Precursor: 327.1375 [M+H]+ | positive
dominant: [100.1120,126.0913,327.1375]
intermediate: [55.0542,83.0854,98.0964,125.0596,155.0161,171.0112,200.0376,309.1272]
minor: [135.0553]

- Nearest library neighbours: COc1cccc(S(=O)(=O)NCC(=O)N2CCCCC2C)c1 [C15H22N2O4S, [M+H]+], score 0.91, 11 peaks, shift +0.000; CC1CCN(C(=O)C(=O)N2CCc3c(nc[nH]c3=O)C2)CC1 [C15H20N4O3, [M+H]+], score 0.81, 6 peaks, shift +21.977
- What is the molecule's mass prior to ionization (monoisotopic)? 326.1300
- What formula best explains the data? C15H22N2O4S
- Which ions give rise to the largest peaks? 171.0112 C7H7O3S+, 126.0913 C7H12NO+, 100.1120 C6H14N+
- Neutral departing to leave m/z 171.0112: C8H16N2O
- Enter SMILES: COc1cccc(S(=O)(=O)NCC(=O)N2CCCCCC2)c1
- Instrument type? Orbitrap ID-X
- CE: 30% (normalized)
